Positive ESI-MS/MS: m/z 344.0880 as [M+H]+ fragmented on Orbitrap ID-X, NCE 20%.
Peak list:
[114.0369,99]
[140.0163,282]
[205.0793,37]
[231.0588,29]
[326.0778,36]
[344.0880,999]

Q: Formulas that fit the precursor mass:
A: C9H19ClN5O5P (-1.5 ppm), C17H17N3OS2 (-1.7 ppm), C11H16F3N3O4S (-1.9 ppm), C11H19ClF5NOS (+3.3 ppm), C14H18NO7P (-4.0 ppm); 45 CHNOPSFCl formulas within 5 ppm
Q: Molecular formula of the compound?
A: C17H17N3OS2
Q: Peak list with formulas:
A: 326.0778 C17H16N3S2+; 205.0793 C11H13N2S+; 140.0163 C6H6NOS+; 114.0369 C5H8NS+
Q: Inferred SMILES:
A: Cc1ccc(-c2nc(NC(=O)c3sc(C)nc3C)sc2C)cc1
